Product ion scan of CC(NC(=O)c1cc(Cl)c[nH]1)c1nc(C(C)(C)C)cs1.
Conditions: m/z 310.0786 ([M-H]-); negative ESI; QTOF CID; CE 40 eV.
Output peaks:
dominant, >30%: 140.054 [C7H10NS-], 125.031 [C6H7NS-], 99.996 [C4H3ClN-]
intermediate, 5-30%: 169.018 [C7H6ClN2O-], 126.983 [C5H2ClNO-], 124.023 [C6H6NS-], 310.078 [C14H17ClN3OS-], 98.988 [C4H2ClN-]
minor, <5%: 295.055 [C13H14ClN3OS-], 143.002 [C5H4ClN2O-]
